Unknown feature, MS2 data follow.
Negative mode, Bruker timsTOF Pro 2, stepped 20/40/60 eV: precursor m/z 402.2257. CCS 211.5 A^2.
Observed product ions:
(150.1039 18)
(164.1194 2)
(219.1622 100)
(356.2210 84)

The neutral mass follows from [M+HCOO]- as 402.2257 - 44.9982 = 357.2275 Da.
Of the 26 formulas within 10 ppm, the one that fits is C18H27N7O (-0.6 ppm, RDBE 9).
The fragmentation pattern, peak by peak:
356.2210 C18H26N7O-, loss of formic acid from the adduct (CH2O2)
219.1622 C12H19N4-, loss of C7H9N3O3
150.1039 C8H12N3-, loss of C11H16N4O3
Cleaved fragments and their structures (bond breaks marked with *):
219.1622 *N1CCN(c2cc(C)nc(C(C)C)n2)CC1
150.1039 *N(*)c1cc(C)nc(C(C)C)n1
ID: C1CN(c2cc(C)nc(C(C)C)n2)CCN1C(=O)NCCn1ccnc1  FORMULA: C18H27N7O
Alternative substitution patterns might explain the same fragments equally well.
